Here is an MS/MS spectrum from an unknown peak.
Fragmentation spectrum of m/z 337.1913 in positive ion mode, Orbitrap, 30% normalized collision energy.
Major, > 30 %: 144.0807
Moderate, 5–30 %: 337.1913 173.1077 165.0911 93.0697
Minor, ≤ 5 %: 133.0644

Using [M+H]+, the arithmetic 337.1913 - 1.0073 gives 336.1840 Da for M.
17 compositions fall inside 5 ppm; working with C21H24N2O2 (+0.7 ppm; RDBE 11).
Taking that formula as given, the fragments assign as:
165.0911 C10H13O2+, loss of C11H12N2
144.0807 C10H10N+, loss of C11H15NO2
93.0697 C7H9+, loss of C14H16N2O2
Here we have Catharanthine, C21H24N2O2, whose SMILES is O=C(OC)C12CC3C=C(CC)C1N(CCc1c2[nH]c2ccccc12)C3.
Superclass/class: Alkaloids and derivatives > Ibogan-type alkaloids
Most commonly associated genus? Catharanthus
